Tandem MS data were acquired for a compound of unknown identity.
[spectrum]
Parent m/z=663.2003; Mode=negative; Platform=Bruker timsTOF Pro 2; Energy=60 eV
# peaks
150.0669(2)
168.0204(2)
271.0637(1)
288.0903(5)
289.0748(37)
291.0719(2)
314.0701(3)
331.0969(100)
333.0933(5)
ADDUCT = [2M-H]-
NEUTRAL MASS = 332.1040
PRECURSOR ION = C32H33Cl2N8O4-
FORMULA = C16H17ClN4O2
NAME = 2-amino-6-[1-(3-chloro-2-methylbenzoyl)pyrrolidin-3-yl]pyrimidin-4-ol
SMILES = Cc1c(Cl)cccc1C(=O)N1CCC(c2cc(O)nc(N)n2)C1
